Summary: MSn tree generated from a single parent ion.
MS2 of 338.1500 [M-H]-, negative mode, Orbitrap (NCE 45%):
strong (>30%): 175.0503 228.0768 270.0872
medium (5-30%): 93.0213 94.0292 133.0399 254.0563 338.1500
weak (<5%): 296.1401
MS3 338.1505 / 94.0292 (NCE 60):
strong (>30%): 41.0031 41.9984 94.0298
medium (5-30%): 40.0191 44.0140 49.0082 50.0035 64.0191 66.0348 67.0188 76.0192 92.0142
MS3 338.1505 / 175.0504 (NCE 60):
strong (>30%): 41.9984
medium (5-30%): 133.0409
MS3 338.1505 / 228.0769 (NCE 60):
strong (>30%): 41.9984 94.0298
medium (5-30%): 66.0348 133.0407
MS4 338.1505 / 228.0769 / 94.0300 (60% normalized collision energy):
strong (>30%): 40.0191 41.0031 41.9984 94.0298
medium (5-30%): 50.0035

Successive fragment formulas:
C19H20N3O3-, minus C14H16N2O2 gives C5H4NO-
C19H20N3O3-, minus C10H13NO gives C9H7N2O2-
C19H20N3O3-, minus C7H10O gives C12H10N3O2-, minus C7H6N2O gives C5H4NO-
1. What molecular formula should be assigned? C19H21N3O3
2. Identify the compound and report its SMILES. CC(=O)Nc1cccc(NC(=O)c2ccnc(OC3CCCC3)c2)c1
